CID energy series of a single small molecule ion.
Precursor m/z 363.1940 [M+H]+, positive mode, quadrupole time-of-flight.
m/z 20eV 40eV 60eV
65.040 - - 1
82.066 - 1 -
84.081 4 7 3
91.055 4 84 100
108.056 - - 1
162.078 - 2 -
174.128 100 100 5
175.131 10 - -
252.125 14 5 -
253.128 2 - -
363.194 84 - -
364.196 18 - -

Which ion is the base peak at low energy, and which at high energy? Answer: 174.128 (C12H16N+) and 91.055 (C7H7+), respectively.
Note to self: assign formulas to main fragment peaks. 174.128 C12H16N+, 91.055 C7H7+
What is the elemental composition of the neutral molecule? C20H22N6O
What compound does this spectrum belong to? 1-benzyl-N-[1-(pyrimidin-2-yl)-1H-pyrazol-4-yl]piperidine-2-carboxamide
Assigned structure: O=C(Nc1cnn(-c2ncccn2)c1)C1CCCCN1Cc1ccccc1
